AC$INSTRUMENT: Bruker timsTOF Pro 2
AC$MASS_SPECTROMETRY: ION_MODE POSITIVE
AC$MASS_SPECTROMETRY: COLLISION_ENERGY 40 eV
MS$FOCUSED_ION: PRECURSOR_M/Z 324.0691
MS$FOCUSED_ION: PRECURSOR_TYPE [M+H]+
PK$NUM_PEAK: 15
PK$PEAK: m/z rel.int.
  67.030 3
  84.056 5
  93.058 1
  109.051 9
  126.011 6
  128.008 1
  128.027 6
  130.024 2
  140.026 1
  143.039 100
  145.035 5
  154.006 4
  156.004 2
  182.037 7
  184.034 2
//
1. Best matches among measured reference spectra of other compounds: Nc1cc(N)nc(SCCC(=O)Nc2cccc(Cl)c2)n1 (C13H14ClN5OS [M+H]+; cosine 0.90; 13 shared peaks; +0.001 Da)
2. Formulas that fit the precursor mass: C13H14ClN5OS (+3.3 ppm), C10H12ClF2N5O3 (+6.7 ppm), C14H15ClN3O2P (+8.6 ppm); 74 CHNOPSFCl formulas within 10 ppm
3. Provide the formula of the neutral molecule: C13H14ClN5OS
4. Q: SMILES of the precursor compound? Nc1cc(N)nc(SCCC(=O)Nc2ccccc2Cl)n1
